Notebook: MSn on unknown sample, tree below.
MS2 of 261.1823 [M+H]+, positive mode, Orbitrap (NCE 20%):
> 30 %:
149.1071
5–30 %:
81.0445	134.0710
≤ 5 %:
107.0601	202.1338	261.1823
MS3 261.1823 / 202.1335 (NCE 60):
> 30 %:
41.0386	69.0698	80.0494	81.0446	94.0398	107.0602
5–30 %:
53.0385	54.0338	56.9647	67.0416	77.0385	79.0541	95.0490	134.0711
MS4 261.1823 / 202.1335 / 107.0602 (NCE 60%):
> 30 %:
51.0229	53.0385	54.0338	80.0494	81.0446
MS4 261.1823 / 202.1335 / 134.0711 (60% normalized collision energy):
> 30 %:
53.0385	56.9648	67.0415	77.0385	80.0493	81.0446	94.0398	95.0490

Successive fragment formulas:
C13H21N6+, minus CH5N3 gives C12H16N3+, minus C6H9N gives C6H7N2+
FORMULA	C13H20N6
SMILES	CNCc1cn(Cc2ccn(C3CCCC3)n2)nn1
